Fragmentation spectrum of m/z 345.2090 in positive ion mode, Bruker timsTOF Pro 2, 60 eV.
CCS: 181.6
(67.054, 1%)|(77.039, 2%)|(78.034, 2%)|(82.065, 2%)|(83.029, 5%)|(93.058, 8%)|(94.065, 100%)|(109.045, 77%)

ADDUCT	[M+H]+
NEUTRAL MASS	344.2012
FORMULA	C19H25FN4O
FRAGMENTS	109.045 C7H6F+; 94.065 C6H8N+
SMILES	c1ccc(CN2CCC(NC(=O)NCc3cccn3C)CC2)c(F)c1
NAME	1-{1-[(2-fluorophenyl)methyl]piperidin-4-yl}-3-[(1-methyl-1H-pyrrol-2-yl)methyl]urea
